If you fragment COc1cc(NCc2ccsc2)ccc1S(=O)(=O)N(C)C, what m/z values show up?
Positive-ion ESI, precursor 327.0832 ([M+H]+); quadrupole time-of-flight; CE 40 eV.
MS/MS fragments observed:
92.0495	4	C6H6N+
97.0109	100	C5H5S+
98.0101	2
99.0081	2
122.0620	2
134.0611	3	C8H8NO+
138.0501	2
138.0560	3
151.0878	16
166.1110	14
176.0548	3
186.0915	7
188.0531	14	C11H10NS+
204.0483	16	C11H10NOS+
218.0637	26	C12H12NOS+
219.0710	28	C12H13NOS+
